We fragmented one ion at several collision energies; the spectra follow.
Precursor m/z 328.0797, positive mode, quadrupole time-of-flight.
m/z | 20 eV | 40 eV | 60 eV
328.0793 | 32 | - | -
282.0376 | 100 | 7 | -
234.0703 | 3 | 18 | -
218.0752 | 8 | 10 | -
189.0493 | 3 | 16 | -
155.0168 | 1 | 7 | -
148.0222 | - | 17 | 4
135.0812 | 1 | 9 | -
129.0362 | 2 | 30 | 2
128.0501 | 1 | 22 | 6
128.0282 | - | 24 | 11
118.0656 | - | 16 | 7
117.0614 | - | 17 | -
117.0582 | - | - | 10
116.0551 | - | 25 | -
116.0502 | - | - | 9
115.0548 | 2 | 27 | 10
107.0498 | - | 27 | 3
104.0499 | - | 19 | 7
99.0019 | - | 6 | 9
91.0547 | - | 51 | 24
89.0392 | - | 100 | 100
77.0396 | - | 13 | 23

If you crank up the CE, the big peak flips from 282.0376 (C11H12N3O2S2+) to 89.0392 (C7H5+).
Question: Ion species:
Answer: [M+H]+
Question: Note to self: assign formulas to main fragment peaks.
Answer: 282.0376 C11H12N3O2S2+; 148.0222 C8H6NS+; 129.0362 C6H9OS+; 128.0282 C4H6N3S+; 115.0548 C9H7+; 107.0498 C7H7O+; 91.0547 C7H7+; 89.0392 C7H5+
Question: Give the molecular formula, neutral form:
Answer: C13H17N3O3S2
Question: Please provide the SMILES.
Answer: CCOCc1cccc(S(=O)(=O)N(C)c2nnc(C)s2)c1
Question: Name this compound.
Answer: 3-(ethoxymethyl)-N-methyl-N-(5-methyl-1,3,4-thiadiazol-2-yl)benzene-1-sulfonamide
